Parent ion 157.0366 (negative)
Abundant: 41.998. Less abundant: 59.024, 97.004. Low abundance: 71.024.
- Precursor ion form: [M-H]-
- Empirical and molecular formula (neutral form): C4H6N4O3
- Molecular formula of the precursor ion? C4H5N4O3-
- Give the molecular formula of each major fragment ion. 59.024 CH3N2O-; 41.998 CNO-
- Chemical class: Organoheterocyclic compounds > Azoles > Imidazoles
- Assigned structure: NC(=O)NC1NC(=O)NC1=O
- Exam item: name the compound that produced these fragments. allantoin
- MS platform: Orbitrap ID-X
- Which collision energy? 60% (normalized)
